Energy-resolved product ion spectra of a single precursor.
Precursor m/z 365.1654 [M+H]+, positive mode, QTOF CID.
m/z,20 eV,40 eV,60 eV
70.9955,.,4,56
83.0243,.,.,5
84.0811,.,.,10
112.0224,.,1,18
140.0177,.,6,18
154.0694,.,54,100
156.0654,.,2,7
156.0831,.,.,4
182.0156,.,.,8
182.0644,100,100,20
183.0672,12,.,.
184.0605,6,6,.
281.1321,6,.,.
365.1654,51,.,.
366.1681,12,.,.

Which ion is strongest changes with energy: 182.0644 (C9H12NOS+) at the low end, 154.0694 (C8H12NS+) at the high end.
1. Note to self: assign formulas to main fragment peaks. 182.0644 C9H12NOS+; 154.0694 C8H12NS+; 140.0177 C6H6NOS+; 112.0224 C5H6NS+; 84.0811 C5H10N+
2. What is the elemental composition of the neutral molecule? C17H24N4O3S
3. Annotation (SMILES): COC1CC(c2nnc(C)o2)N(C(=O)c2sc(CC(C)C)nc2C)C1
